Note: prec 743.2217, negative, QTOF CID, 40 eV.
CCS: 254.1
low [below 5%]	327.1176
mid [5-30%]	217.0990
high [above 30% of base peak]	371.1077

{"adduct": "[2M-H]-", "formula": "C19H20N2O4S", "fragments": "217.0990 C12H13N2O2-", "name": "3-[(1-benzyl-5-oxopyrrolidin-3-yl)formamido]-3-(thiophen-2-yl)propanoic acid", "smiles": "O=C(O)CC(NC(=O)C1CC(=O)N(Cc2ccccc2)C1)c1cccs1"}
